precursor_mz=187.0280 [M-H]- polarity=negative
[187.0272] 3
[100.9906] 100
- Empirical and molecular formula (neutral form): C7H9ClN2O2
- Best-matching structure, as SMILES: CC(Cn1cc(Cl)cn1)C(=O)O
- Which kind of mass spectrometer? Orbitrap ID-X
- CE: NCE 20
